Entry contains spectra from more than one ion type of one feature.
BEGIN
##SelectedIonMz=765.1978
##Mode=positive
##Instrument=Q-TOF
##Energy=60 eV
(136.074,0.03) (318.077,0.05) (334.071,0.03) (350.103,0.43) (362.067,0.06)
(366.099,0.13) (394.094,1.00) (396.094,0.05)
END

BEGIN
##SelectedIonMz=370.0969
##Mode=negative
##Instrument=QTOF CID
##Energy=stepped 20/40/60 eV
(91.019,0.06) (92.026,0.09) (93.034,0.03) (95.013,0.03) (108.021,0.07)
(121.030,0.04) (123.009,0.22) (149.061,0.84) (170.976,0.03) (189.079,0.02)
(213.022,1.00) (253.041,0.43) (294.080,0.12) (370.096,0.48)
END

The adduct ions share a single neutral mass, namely 371.1043 from 765.1978 as [2M+Na]+; 371.1042 from 370.0969 as [M-H]-.
Q: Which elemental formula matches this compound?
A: C16H21NO7S
Q: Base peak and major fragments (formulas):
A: from the [M-H]- precursor, 294.080 C14H16NO4S-; 213.022 C9H9O4S-; 149.061 C9H9O2-; 123.009 C6H3O3-; 92.026 C6H4O-
Q: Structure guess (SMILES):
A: COCC1(C(=O)O)CCCN1S(=O)(=O)c1cccc2c1OCCCO2
Q: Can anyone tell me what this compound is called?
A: 1-(3,4-dihydro-2H-1,5-benzodioxepine-6-sulfonyl)-2-(methoxymethyl)pyrrolidine-2-carboxylic acid
